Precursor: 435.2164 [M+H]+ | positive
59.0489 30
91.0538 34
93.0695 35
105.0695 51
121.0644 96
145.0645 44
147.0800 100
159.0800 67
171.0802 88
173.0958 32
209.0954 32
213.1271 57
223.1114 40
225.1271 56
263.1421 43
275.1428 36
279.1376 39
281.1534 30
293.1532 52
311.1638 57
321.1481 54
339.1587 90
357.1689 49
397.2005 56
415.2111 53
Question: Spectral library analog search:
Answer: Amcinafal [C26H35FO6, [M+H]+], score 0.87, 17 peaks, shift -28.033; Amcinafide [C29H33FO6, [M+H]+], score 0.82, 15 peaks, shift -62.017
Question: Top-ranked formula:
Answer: C24H31FO6
Question: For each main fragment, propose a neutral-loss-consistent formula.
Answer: 397.2005 C24H29O5+; 339.1587 C21H23O4+; 311.1638 C20H23O3+; 213.1271 C15H17O+; 171.0802 C12H11O+; 159.0800 C11H11O+; 147.0800 C10H11O+; 121.0644 C8H9O+
Question: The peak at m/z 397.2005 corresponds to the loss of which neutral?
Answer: FH3O
Question: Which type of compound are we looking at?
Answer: Steroids and steroid derivatives / Hydroxysteroids
Question: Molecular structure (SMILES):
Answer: CC1(C)OC2CC3C4CCC5=CC(=O)C=CC5(C)C4(F)C(O)CC3(C)C2(C(=O)CO)O1
Question: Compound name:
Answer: Triamcinolone acetonide
Question: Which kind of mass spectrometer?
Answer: Orbitrap ID-X, MSn scans merged into one pseudo-MS2
Question: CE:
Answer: NCE 15/20/40/60 merged
